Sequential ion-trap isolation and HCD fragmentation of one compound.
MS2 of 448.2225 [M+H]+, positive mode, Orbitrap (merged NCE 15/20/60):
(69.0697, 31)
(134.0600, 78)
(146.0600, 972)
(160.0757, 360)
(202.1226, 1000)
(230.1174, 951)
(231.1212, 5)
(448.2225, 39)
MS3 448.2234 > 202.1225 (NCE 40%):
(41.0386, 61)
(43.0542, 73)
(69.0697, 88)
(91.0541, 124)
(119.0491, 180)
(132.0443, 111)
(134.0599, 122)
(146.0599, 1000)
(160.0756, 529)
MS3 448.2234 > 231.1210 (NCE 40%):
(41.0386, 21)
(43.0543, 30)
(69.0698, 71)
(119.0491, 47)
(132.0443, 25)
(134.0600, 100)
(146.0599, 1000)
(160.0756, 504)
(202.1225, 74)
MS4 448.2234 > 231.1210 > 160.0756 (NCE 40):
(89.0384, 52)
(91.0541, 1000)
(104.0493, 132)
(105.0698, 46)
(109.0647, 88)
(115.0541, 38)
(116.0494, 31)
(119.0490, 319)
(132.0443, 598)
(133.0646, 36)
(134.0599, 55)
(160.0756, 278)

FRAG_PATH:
C26H30N3O4+ -(C13H14N2O3)-> C13H16NO+
Formula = C26H29N3O4
Class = Organic acids and derivatives / Carboxylic acids and derivatives
Smiles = COC(=O)C(Cc1c[nH]c2ccccc12)NC(=O)C(CC(C)C)N1Cc2ccccc2C1=O
Name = EiM08-03966
